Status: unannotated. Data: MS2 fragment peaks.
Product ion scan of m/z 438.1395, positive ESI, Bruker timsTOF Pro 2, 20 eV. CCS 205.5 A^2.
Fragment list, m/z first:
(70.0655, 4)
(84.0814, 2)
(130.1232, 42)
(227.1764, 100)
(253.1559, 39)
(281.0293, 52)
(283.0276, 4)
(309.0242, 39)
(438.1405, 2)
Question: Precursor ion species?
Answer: [M+H]+
Question: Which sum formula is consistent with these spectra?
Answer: C20H28BrN3O3
Question: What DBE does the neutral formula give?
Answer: 8
Question: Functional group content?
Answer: amide, urea, benzene ring, piperidine, pyrrolidine, aryl bromide
Question: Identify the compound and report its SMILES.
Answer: CCOC1CCN(C(=O)C2CCCN2C(=O)NCc2cccc(Br)c2)CC1
